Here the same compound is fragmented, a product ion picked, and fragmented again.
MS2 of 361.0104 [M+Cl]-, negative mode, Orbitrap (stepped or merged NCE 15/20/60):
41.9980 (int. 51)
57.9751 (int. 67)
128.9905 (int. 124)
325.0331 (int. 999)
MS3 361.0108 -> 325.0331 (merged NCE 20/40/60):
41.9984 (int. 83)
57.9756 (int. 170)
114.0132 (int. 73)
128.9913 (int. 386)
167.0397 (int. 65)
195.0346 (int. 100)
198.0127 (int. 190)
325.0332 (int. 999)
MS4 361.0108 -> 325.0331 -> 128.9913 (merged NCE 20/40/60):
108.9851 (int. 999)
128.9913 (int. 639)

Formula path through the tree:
C13H12Cl2FN4OS- -(ClH)-> C13H11ClFN4OS- -(C7H8N4OS)-> C6H3ClF-
- Give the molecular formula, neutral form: C13H12ClFN4OS
- Please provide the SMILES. N1(c2nnc(C)s2)CC(NC(=O)c2cc(F)cc(Cl)c2)C1
- Annotated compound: 3-Chloro-5-fluoro-N-[1-(5-methyl-1,3,4-thiadiazol-2-yl)azetidin-3-yl]benzamide
